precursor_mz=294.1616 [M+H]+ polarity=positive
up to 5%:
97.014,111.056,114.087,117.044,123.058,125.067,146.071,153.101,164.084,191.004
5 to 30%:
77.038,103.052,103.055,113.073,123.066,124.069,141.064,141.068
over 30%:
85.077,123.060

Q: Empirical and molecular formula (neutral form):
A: C15H20FN3O2
Q: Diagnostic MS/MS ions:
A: 77.038 = phenyl
Q: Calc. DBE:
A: 7
Q: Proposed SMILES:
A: O=C1CNCCN1CC(=O)N(C)C(C)c1ccccc1F
Q: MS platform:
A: Bruker timsTOF Pro 2
Q: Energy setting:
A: 40 eV
Q: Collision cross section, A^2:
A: 164.1
